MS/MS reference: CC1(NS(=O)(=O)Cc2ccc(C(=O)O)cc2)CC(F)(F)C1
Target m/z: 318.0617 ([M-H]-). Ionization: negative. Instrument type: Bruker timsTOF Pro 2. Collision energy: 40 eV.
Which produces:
pic 80.051 / 79; pic 90.048 / 44; pic 101.979 / 76; pic 105.034 / 28; pic 121.028 / 42;
pic 129.071 / 32; pic 134.037 / 100; pic 170.098 / 55
